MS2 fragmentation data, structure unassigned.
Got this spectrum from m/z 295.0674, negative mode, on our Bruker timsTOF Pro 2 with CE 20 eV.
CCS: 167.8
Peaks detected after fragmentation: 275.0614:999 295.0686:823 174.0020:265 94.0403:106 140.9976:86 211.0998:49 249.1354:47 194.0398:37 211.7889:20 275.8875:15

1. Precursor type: [M-H]-
2. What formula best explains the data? C12H13FN4O2S
3. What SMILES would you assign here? O=S(=O)(NCCNc1ncccn1)c1ccccc1F
